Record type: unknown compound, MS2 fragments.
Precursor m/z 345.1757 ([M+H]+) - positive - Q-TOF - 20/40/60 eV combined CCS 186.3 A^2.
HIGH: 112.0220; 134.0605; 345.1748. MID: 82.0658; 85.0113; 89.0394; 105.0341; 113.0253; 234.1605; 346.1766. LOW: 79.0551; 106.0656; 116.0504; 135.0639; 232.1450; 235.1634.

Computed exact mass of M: 344.1671
Precursor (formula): C18H25N4OS+
Can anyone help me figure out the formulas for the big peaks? 234.1605 C13H20N3O+; 232.1450 C13H18N3O+; 134.0605 C8H8NO+; 112.0220 C5H6NS+; 106.0656 C7H8N+; 105.0341 C7H5O+; 89.0394 C7H5+; 82.0658 C5H8N+
Determine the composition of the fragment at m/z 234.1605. C13H20N3O+
Identify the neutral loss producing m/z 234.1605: C5H5NS
Which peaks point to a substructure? 105.0341 = benzoyl
Neutral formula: C18H24N4OS
How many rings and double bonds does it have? 9
Annotated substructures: amide, primary amine, secondary amine, benzene ring, pyrrolidine, thiazole
What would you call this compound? 4-(aminomethyl)-N-[(4-methyl-1,3-thiazol-5-yl)methyl]-N-[(pyrrolidin-3-yl)methyl]benzamide
Tentative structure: Cc1ncsc1CN(CC1CCNC1)C(=O)c1ccc(CN)cc1
